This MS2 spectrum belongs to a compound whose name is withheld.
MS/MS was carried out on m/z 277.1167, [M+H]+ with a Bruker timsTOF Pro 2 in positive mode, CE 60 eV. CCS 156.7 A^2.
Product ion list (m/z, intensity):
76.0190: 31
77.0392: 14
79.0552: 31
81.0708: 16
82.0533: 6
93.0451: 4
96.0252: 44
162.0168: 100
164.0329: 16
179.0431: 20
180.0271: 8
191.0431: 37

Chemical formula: C12H15F3N2O2
Suggested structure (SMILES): OC1CCC(CNc2ccc(OC(F)(F)F)cn2)C1
